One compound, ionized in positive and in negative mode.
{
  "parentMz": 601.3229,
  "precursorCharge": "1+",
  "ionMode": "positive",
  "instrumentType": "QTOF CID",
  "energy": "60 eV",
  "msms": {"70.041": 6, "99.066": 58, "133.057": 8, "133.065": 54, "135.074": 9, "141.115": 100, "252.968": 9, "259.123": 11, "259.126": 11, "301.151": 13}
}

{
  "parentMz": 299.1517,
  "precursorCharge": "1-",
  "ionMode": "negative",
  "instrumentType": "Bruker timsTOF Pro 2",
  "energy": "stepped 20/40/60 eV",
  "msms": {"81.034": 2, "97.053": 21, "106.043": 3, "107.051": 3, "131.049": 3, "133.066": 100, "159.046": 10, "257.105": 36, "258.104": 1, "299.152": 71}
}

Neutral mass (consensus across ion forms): 300.1578 from 601.3229 as [2M+H]+; 300.1590 from 299.1517 as [M-H]-
Formula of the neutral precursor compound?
C16H20N4O2
Fragment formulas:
from the [2M+H]+ precursor, 141.115 C6H13N4+; 133.065 C9H9O+; 99.066 C3H7N4+; 70.041 C2H4N3+
Q: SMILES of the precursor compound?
CC(C)n1cnnc1CNC(=O)C1CCOc2ccccc21
